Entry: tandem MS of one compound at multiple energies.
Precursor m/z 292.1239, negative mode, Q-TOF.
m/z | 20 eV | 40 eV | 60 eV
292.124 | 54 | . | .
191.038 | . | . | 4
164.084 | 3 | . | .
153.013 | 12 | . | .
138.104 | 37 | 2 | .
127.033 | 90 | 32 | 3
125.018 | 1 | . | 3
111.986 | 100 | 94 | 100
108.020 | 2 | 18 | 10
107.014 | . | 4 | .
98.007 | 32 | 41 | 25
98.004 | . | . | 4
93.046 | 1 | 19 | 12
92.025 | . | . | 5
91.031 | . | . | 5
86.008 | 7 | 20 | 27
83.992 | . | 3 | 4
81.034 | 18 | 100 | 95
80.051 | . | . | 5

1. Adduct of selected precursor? [M-H]-
2. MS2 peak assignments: 153.013 C6H5N2OS-; 138.104 C7H12N3-; 127.033 C5H7N2S-; 108.020 C4H2N3O-; 98.007 C4H4NS-; 86.008 C3H4NS-
3. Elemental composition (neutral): C13H19N5OS
4. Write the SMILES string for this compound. Cc1ncc(CNC(=O)Nc2cnn(C(C)(C)C)c2)s1
